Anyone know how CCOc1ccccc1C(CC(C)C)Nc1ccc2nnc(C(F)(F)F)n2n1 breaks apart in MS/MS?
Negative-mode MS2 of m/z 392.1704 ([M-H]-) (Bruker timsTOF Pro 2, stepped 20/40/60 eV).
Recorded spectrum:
88.001 4
89.015 2
93.034 2 C6H5O-
118.030 4
132.006 2
159.018 12
160.015 6
169.041 3
175.024 10
187.024 62 C6H2F3N4-
202.035 60 C6H3F3N5-
270.098 4 C11H11F3N5-
306.062 46 C13H7F3N5O-
335.100 4 C15H12F3N5O-
346.127 2 C17H15F3N5-
392.171 100 C19H21F3N5O-
CCS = 187.2
